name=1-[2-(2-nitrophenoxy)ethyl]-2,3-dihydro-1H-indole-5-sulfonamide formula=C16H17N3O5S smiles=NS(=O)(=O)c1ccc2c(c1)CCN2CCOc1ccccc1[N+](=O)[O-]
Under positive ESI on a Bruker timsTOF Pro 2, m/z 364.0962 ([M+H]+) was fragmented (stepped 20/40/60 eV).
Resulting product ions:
103.055 <5> 117.060 <17> 130.066 <46> 131.074 <31> 132.081 <45> 143.074 <5> 144.082 <72> 145.089 <100> 160.077 <11> 225.070 <80> 226.066 <17> 283.108 <49> 284.115 <36> 299.103 <45> 347.070 <27> 364.097 <25>
Ion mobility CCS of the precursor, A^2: 185.3
